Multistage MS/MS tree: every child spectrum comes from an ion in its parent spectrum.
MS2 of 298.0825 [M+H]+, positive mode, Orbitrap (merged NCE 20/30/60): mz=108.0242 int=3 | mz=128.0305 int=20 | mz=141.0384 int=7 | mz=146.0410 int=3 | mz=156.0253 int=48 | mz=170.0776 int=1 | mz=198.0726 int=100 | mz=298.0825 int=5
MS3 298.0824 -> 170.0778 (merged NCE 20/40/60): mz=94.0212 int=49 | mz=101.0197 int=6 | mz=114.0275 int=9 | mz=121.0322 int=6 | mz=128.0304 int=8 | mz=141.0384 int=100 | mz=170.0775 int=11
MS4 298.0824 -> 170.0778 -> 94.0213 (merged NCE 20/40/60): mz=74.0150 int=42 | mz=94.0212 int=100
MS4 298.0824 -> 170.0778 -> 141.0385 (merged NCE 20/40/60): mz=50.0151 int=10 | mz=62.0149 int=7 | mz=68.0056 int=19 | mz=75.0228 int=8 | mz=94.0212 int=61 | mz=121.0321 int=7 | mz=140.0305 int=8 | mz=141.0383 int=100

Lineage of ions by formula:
C13H14F2N3OS+ -(C4H4N2OS)-> C9H10F2N+ -(C3H7FN)-> C6H3F+
C13H14F2N3OS+ -(C4H4N2OS)-> C9H10F2N+ -(C2H5)-> C7H5F2N+
Molecular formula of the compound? C13H13F2N3OS. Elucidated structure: CCCNc1c(F)cc(C(=O)Nc2nccs2)cc1F.
